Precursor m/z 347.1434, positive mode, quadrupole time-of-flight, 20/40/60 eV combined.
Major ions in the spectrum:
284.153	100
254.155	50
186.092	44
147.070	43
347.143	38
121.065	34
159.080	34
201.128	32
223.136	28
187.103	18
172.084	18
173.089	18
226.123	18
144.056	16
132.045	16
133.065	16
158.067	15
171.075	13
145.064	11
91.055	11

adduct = [M+H]+
formula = C18H22N2O3S
rdbe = 9
groups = methoxy, benzene ring
smiles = COc1ccc(C2(c3nc(CS(C)=O)no3)CC3(CCC3)C2)cc1
